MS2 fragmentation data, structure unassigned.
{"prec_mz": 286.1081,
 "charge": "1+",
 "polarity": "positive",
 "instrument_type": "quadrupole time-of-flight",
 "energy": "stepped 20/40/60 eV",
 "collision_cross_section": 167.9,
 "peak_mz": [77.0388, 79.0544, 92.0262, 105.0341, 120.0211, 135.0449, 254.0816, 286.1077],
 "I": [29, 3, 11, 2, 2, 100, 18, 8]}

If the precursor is [M+H]+, then M = 286.1081 - 1.0073 = 285.1008 Da.
Mass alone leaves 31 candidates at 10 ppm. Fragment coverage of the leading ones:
C9H15N7O2S +0.1 ppm, 100%
C13H16FNO5 -1.5 ppm, 100%
C16H15NO4 +2.5 ppm, 100%
C11H16ClN5O2 +5.5 ppm, 100%
Equal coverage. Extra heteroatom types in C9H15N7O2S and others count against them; C16H15NO4 stands (+2.5 ppm, RDBE 10).
Main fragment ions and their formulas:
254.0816 C15H12NO3+, loss of methanol (CH4O)
135.0449 C8H7O2+, loss of C8H9NO2; methylenedioxybenzyl or methoxybenzoyl
92.0262 C6H4O+, loss of C10H12NO3
77.0388 C6H5+, loss of C10H11NO4; phenyl
Fragment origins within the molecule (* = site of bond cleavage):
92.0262 *Oc1ccccc1*
Answer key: methyl 3-(2-methoxybenzamido)benzoate (C16H15NO4); SMILES COC(=O)c1cccc(NC(=O)c2ccccc2OC)c1
